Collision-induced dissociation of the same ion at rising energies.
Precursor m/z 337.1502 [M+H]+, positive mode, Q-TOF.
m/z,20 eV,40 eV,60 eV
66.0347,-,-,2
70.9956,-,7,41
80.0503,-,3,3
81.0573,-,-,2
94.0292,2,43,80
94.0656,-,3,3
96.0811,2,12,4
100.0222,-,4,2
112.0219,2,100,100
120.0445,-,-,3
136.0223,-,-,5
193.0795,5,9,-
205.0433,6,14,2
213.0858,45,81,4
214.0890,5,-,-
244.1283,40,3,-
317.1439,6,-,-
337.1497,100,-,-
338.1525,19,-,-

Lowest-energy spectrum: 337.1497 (C16H22FN4OS+) on top. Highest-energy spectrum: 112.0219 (C5H6NS+) on top.
Fragments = 244.1283 C11H19FN3S+, 213.0858 C10H14FN2S+, 205.0433 C10H9N2OS+, 112.0219 C5H6NS+, 96.0811 C6H10N+, 94.0292 C5H4NO+
Formula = C16H21FN4OS
Smiles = Cc1nc(CN2CC(F)CC2CN(C)C(=O)c2cc[nH]c2)cs1
